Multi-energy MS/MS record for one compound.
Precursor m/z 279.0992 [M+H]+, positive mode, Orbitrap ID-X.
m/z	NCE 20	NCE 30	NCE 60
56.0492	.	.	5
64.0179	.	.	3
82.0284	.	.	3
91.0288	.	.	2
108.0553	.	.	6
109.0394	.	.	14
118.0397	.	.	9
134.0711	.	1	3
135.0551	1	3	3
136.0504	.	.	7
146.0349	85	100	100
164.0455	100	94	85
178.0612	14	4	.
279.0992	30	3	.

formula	C14H10N6O
smiles	O=C(Nc1ccc2cn[nH]c2c1)c1cnn2cccnc12
